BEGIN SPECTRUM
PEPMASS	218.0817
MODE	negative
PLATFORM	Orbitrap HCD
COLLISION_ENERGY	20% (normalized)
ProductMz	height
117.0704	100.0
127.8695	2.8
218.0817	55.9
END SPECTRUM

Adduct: [M-H]-
Formula: C12H13NO3
Fragments: 117.0704 C9H9-
Rdbe: 7
Smiles: CN1C(=O)CC(C(=O)O)C1c1ccccc1
